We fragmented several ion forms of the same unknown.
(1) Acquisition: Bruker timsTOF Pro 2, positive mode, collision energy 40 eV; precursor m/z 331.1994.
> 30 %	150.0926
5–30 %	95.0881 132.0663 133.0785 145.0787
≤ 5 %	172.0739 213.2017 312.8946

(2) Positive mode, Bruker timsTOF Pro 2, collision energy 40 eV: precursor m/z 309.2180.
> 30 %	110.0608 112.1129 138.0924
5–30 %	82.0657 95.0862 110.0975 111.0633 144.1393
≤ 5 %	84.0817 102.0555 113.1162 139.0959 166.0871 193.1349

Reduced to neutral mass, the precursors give 308.2102 from 331.1994 as [M+Na]+; 308.2107 from 309.2180 as [M+H]+.
Q: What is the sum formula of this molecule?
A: C17H28N2O3
Q: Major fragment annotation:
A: from the [M+Na]+ precursor, 150.0926 C9H12NO+; 145.0787 C9H9N2+; 133.0785 C8H9N2+; 95.0881 C7H11+
Q: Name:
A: 2-(3,5-diethyl-1,2-oxazol-4-yl)-1-[3-(methoxymethyl)azepan-1-yl]ethan-1-one
Q: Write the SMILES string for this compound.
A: CCc1noc(CC)c1CC(=O)N1CCCCC(COC)C1
